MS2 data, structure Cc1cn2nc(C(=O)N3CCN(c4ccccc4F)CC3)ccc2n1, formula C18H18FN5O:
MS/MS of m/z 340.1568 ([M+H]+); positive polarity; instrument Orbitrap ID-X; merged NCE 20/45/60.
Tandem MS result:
70.0285,17  122.0399,10  138.0711,22  164.0869,5  165.0821,20  179.0979,5  207.0928,30  340.1565,100
